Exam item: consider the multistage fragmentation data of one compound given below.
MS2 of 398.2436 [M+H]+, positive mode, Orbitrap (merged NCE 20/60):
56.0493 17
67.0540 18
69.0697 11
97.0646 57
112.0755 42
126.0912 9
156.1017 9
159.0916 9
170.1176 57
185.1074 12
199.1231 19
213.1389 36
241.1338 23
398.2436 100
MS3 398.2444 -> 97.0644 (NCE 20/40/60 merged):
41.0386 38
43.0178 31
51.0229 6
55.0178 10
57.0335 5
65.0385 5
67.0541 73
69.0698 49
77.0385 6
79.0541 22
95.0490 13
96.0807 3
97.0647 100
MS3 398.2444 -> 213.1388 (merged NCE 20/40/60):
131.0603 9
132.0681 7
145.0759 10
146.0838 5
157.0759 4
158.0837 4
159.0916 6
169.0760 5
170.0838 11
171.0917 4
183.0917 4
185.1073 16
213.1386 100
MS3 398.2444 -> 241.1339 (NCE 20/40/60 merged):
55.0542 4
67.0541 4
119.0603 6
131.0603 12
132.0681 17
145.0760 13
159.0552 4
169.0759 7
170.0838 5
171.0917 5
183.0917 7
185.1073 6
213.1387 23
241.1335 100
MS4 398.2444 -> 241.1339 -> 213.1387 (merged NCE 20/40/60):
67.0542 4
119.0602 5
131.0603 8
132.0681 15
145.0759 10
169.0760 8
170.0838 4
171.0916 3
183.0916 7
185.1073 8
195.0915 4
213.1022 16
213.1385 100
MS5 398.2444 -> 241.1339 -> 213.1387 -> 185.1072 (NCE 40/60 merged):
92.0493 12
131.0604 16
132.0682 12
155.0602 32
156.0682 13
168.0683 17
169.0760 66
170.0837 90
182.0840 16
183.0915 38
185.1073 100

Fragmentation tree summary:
C23H32N3O3+ -(C17H23N3O2)-> C6H9O+
C23H32N3O3+ -(C9H15NO3)-> C14H17N2+
C23H32N3O3+ -(C8H15NO2)-> C15H17N2O+ -(CO)-> C14H17N2+ -(C2H4)-> C12H13N2+
FORMULA: C23H31N3O3
SMILES: C1CC2(CCO1)CN(C(=O)Cn1c(C3CCCCC3)nc3ccccc31)CCO2
